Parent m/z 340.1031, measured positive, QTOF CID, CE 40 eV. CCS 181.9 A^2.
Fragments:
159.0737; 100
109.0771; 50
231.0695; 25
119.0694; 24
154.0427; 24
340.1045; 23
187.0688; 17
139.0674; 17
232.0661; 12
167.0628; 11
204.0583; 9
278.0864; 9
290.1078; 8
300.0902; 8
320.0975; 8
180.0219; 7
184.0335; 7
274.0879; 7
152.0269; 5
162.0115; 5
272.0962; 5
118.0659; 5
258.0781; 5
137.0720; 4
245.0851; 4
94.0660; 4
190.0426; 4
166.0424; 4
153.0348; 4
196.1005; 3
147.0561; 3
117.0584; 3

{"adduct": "[M+H]+", "precursor_ion": "C16H17ClF2N3O+", "formula": "C16H16ClF2N3O", "name": "1-(4-chloro-2,3-dihydro-1H-indol-1-yl)-2-[1-(difluoromethyl)-3,5-dimethyl-1H-pyrazol-4-yl]ethan-1-one", "smiles": "Cc1nn(C(F)F)c(C)c1CC(=O)N1CCc2c(Cl)cccc21"}
